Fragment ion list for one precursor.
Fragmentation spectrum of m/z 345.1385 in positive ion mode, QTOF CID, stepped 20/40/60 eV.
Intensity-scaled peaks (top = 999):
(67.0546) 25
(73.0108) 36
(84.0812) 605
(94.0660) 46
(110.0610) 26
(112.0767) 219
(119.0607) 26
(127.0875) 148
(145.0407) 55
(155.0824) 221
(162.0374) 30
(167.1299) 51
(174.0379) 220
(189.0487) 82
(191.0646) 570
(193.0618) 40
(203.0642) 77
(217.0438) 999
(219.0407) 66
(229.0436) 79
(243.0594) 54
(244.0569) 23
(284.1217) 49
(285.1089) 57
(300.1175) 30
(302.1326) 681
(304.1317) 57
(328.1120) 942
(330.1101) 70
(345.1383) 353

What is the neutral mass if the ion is [M+H]+? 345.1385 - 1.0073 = 344.1312 Da.
Elemental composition C17H20N4O2S (+1.5 ppm, RDBE 10), picked from 73 formulas within 10 ppm.
Fragment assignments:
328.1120 C17H18N3O2S+, loss of ammonia (H3N)
302.1326 C16H20N3OS+, loss of isocyanic acid (CHNO)
217.0438 C11H9N2OS+, loss of C6H12N2O
191.0646 C10H11N2S+, loss of C7H10N2O2
84.0812 C5H10N+, loss of C12H11N3O2S; tetrahydropyridinium (piperidine type)
Taken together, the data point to Cc1csc(-c2cccc(NC(=O)C3CCCN(C(N)=O)C3)c2)n1 (C17H20N4O2S).
